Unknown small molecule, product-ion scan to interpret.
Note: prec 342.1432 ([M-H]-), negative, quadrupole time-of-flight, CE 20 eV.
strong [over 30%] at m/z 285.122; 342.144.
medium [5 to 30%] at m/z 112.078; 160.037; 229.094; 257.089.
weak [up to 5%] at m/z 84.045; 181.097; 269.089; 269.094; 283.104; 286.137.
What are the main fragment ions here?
285.122 C14H16F3N2O-; 229.094 C11H12F3N2-; 112.078 C6H10NO-
What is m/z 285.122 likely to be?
C14H16F3N2O-
Chemical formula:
C16H20F3N3O2
From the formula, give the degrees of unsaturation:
7
Compound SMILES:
CNC(=O)CCN(C)C1CCN(c2ccc(C(F)(F)F)cc2)C1=O
